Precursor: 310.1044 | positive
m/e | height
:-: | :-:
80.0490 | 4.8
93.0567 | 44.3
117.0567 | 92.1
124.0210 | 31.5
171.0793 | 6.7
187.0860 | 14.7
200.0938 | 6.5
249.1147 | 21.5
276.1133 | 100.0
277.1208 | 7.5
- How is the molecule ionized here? [M+H]+
- MONOISOTOPIC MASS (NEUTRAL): 309.0977
- What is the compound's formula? C16H14F3NO2
- Which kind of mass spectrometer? Orbitrap ID-X
- CE: 45% (normalized)
